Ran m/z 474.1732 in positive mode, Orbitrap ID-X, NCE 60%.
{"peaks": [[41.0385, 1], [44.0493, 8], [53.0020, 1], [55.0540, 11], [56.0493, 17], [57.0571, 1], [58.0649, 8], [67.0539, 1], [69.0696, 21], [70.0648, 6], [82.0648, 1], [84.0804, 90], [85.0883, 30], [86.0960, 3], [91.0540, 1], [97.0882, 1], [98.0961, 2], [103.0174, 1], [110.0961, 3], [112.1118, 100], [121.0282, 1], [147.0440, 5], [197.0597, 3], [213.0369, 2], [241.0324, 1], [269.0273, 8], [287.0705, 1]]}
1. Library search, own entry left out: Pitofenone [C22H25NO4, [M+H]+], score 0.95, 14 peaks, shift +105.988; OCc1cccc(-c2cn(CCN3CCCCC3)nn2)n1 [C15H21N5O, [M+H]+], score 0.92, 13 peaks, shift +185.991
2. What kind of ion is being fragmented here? [M+H]+
3. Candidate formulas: C28H27NO4S (-0.3 ppm), C13H28F5N7O2S2 (-1.4 ppm), C13H29ClN9O6P (-1.6 ppm), C19H27N3O11 (+2.9 ppm), C15H24ClF4N9O2 (-3.9 ppm); 131 CHNOPSFCl formulas within 5 ppm
4. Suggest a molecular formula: C28H27NO4S
5. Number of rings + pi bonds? 16
6. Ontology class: Carbonyl compounds
7. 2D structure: O(CCN1CCCCC1)c1ccc(C(=O)c2c(-c3ccc(O)cc3)sc3cc(O)ccc23)cc1
8. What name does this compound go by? raloxifene
